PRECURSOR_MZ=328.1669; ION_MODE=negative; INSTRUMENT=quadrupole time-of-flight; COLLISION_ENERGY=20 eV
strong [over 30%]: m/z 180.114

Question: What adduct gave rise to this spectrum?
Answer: [M-H]-
Question: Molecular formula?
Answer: C18H23N3O3
Question: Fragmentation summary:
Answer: 180.114 C9H14N3O-
Question: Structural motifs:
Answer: carboxylic acid; amide; benzene ring; pyrazole
Question: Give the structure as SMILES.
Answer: Cc1c(C(=O)NCC(C(=O)O)c2ccccc2)cnn1C(C)(C)C
